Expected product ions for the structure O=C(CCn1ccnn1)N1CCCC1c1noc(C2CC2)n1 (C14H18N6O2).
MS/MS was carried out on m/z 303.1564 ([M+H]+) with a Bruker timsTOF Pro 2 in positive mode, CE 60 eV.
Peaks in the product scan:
strong (>30%): 97.0408 96.0813 95.0608 84.0559 82.0529 78.0336 70.0656 69.0336
